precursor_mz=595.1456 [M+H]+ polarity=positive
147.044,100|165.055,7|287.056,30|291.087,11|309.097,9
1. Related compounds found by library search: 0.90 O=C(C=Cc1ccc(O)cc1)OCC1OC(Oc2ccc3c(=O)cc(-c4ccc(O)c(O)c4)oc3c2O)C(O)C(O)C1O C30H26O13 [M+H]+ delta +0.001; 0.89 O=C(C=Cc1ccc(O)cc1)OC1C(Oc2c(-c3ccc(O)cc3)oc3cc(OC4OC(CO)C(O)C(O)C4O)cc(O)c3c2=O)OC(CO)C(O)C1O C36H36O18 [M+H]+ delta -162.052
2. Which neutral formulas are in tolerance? C27H18F4N8O4 (-0.7 ppm), C20H30ClF3N4O9S (+1.5 ppm), C30H26O13 (+1.7 ppm), C25H24F2N4O11 (-4.4 ppm), C28H27Cl2F3N4O3 (-4.9 ppm); 478 CHNOPSFCl formulas within 5 ppm
3. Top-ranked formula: C30H26O13
4. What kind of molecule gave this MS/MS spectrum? Flavonoid glycosides
5. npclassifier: Shikimates and Phenylpropanoids > Flavonoids
6. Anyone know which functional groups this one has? ester; phenol; alcohol; glycoside; benzene ring
7. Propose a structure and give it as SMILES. O=C(C=Cc1ccc(O)cc1)OCC1OC(Oc2c(-c3ccc(O)cc3)oc3cc(O)cc(O)c3c2=O)C(O)C(O)C1O
8. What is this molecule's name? Tiliroside
9. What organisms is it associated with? Quercus ilex, Phlomoides spectabilis, Pteridium aquilinum, Platanus orientalis, among others
10. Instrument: Orbitrap ID-X
11. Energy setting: NCE 20%
